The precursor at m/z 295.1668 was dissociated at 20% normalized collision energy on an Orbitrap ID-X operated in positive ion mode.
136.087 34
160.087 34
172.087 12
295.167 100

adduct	[M+H]+
neutral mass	294.1593
candidate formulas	C16H18N6 (+0.8 ppm), C8H19F5N6 (+1.3 ppm), C13H27FN2S2 (-1.5 ppm), C15H28ClFS (+3.7 ppm), C15H22F4O (-3.9 ppm); 11 CHNOPSFCl formulas within 5 ppm
formula	C16H18N6
smiles	Cc1cc(NCc2nnc(-c3ccccc3)n2C)nc(C)n1
